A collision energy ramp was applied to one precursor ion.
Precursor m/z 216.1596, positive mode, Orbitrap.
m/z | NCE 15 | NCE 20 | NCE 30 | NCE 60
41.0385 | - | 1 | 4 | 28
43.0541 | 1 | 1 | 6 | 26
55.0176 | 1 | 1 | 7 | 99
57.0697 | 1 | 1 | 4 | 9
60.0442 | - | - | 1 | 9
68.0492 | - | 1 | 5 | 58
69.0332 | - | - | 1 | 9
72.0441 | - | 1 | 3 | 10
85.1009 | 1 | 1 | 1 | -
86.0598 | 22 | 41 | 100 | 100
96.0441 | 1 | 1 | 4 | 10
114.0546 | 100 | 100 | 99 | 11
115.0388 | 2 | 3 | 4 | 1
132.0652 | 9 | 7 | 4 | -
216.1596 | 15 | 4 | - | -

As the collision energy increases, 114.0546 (C5H8NO2+) gives way to 86.0598 (C4H8NO+) as the dominant ion.
- How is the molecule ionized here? [M+H]+
- Main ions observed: 114.0546 C5H8NO2+, 96.0441 C5H6NO+, 86.0598 C4H8NO+, 72.0441 C3H6NO+, 68.0492 C4H6N+, 55.0176 C3H3O+, 43.0541 C3H7+, 41.0385 C3H5+
- Determine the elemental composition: C11H21NO3
- Structure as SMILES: CCCCCCOC(=O)CCC(=O)CN
- Common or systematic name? Hexaminolevulinate
